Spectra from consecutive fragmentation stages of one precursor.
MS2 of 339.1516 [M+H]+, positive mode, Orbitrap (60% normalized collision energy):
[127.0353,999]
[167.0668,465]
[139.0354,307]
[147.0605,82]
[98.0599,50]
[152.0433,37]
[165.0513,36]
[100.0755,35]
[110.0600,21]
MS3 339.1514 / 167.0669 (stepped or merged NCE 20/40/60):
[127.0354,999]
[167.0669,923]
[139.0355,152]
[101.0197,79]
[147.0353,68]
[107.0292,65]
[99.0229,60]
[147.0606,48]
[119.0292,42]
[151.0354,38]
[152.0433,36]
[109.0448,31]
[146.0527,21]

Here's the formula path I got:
C17H21F2N2O3+, minus C7H12N2O3 gives C10H9F2+
Question: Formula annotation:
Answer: C17H20F2N2O3
Question: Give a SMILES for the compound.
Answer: NC(=O)C1(O)CCN(C(=O)C2(c3ccc(F)cc3F)CCC2)CC1
